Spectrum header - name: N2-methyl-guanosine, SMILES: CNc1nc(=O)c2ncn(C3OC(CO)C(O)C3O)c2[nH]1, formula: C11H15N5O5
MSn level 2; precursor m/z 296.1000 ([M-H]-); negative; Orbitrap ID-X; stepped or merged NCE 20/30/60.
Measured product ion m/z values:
Dominant (over 30%): m/z 164.057 [C6H6N5O-]
Intermediate (5 to 30%): m/z 296.100 [C11H14N5O5-]	133.015	106.028 [C4H2N4-]	149.033	121.051 [C4H9O4-]
Minor (up to 5%): m/z 41.998 [CNO-]
